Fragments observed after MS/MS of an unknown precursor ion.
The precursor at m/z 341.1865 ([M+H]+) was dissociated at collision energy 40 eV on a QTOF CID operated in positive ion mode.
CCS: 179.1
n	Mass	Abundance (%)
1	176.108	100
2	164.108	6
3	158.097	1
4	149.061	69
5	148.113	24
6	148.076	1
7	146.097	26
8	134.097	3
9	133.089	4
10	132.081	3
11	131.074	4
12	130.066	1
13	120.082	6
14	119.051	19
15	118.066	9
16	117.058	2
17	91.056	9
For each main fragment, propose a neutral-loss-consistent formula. 176.108 C11H14NO+, 149.061 C9H9O2+, 148.113 C10H14N+, 146.097 C10H12N+, 119.051 C8H7O+. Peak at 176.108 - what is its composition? C11H14NO+. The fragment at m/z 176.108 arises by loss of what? C9H11NO2. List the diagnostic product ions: 91.056 = benzyl/tropylium. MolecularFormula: C20H24N2O3. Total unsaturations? 10. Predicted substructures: amide, methoxy, aniline nitrogen, benzene ring, morpholine. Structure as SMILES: COCc1ccccc1C(=O)NCc1ccccc1N1CCOCC1.
